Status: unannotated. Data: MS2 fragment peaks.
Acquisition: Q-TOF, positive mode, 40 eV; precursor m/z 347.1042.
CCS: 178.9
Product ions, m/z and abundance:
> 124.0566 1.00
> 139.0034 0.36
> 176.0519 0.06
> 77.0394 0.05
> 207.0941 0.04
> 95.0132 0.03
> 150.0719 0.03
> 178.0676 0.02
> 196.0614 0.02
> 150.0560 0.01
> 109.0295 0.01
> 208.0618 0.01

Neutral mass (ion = [M+H]+): 347.1042 - 1.0073 = 346.0969 Da.
102 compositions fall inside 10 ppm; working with C17H15FN2O5 (+1.2 ppm; RDBE 11).
Main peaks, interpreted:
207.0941 C11H12FN2O+, loss of C6H4O4
176.0519 C10H7FNO+, loss of C7H9NO4
124.0566 C7H7FN+, loss of C10H9NO5
Final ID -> N1(c2ccccc2F)CCC(N(C)C(=O)c2ccc(C(=O)O)o2)C1=O | C17H15FN2O5
